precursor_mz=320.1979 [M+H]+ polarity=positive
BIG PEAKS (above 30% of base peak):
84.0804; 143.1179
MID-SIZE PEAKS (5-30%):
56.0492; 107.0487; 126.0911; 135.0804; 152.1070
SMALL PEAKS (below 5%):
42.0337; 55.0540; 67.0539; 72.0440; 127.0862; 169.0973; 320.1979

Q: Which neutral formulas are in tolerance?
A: C16H30ClNO3 (-2.5 ppm), C17H25N3O3 (+3.2 ppm), C15H22FN7 (-4.5 ppm); 7 CHNOPSFCl formulas within 5 ppm
Q: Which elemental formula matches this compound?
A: C17H25N3O3
Q: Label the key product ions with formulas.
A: 143.1179 C7H15N2O+; 107.0487 C7H7O+; 84.0804 C5H10N+
Q: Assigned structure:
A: CC(=O)N1CCC(NC(=O)NC(C)Cc2ccc(O)cc2)CC1
Q: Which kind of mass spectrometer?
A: Orbitrap ID-X
Q: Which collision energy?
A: NCE 15/20/60 merged
